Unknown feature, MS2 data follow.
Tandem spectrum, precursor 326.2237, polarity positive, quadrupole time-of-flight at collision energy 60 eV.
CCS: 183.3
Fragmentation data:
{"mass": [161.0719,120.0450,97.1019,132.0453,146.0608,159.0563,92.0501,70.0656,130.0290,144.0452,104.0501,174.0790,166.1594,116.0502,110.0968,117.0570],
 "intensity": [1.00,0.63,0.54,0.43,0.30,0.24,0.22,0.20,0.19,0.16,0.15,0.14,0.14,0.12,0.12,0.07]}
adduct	[M+H]+
neutral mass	325.2154
fragments	161.0719 C9H9N2O+; 159.0563 C9H7N2O+; 130.0290 C8H4NO+; 97.1019 C7H13+; 70.0656 C4H8N+
formula	C20H27N3O
name	2-{[cyclopropyl(4-methylcyclohexyl)amino]methyl}-3-methyl-3,4-dihydroquinazolin-4-one
smiles	CC1CCC(N(Cc2nc3ccccc3c(=O)n2C)C2CC2)CC1
